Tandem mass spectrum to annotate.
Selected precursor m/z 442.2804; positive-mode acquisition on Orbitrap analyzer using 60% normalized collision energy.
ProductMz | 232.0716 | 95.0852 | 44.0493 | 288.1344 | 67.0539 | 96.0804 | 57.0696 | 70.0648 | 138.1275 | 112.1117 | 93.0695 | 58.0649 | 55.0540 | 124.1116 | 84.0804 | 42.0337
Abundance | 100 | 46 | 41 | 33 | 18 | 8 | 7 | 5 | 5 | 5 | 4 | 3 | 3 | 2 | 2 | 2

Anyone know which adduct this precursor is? [M+H]+
Which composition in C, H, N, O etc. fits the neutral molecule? C24H35N5O3
Top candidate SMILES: CC(C)Cn1c(=O)[nH]c(=O)c2c(C(=O)N3CCCC34CCN(C)CC4)cc(C(C)C)nc21
